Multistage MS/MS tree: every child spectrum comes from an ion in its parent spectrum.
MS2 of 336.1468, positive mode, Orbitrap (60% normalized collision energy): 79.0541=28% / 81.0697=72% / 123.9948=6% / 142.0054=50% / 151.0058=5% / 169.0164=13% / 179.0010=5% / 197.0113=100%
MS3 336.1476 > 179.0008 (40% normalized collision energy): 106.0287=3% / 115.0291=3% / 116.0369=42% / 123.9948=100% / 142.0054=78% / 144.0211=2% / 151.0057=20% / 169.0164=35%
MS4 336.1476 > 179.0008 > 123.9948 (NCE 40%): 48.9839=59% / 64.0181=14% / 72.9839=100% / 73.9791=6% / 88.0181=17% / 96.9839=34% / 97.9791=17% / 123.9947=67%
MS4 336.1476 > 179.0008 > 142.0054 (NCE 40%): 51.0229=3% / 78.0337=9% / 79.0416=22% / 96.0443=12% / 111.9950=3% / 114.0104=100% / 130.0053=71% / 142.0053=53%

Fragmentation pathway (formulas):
C17H23ClN3O2+ -(C9H19NO)-> C8H4ClN2O+ -(C2HNO)-> C6H3ClN+
{"adduct": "[M+H]+", "formula": "C17H22ClN3O2", "smiles": "CC(C)OC1CCC(NC(=O)c2ncc3cc(Cl)ccn23)CC1"}
